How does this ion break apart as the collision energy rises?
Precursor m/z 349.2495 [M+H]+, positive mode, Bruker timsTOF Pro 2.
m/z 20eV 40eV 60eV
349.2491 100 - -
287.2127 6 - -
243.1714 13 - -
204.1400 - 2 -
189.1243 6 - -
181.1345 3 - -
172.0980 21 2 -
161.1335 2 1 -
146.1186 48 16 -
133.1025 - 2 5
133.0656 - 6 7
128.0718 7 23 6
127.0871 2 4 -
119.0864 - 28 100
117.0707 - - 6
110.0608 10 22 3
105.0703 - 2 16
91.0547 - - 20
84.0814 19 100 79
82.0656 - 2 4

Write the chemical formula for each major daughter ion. 243.1714 C12H23N2O3+; 172.0980 C8H14NO3+; 146.1186 C7H16NO2+; 128.0718 C6H10NO2+; 110.0608 C6H8NO+; 105.0703 C8H9+; 91.0547 C7H7+; 84.0814 C5H10N+. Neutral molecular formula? C20H32N2O3. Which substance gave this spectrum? N-[2-(2,4-dimethylphenyl)-2-methylpropyl]-4-(2-hydroxyethoxy)piperidine-1-carboxamide. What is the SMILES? Cc1ccc(C(C)(C)CNC(=O)N2CCC(OCCO)CC2)c(C)c1.
